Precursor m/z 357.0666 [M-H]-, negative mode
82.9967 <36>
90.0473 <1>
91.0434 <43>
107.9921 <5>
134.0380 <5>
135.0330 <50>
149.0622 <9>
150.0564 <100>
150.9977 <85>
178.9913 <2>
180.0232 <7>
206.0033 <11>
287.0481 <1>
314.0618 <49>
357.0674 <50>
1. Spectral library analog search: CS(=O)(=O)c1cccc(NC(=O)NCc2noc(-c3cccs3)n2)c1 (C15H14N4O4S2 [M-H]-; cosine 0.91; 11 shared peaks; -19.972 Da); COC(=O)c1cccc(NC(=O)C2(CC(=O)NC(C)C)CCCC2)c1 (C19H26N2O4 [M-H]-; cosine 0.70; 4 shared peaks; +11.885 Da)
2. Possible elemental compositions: C16H11F5N2O2 (-0.5 ppm), C16H14N4O4S (+0.8 ppm), C18H16Cl2N4 (-3.7 ppm); 131 CHNOPSFCl formulas within 10 ppm
3. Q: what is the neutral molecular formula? C16H14N4O4S
4. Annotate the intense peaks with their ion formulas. 150.9977 C6H3N2OS-, 150.0564 C8H8NO2-, 91.0434 C6H5N-
5. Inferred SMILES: COC(=O)c1ccc(NC(=O)NCc2noc(-c3cccs3)n2)cc1
6. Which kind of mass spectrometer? Bruker timsTOF Pro 2
7. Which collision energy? stepped 20/40/60 eV
8. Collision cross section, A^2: 189.1
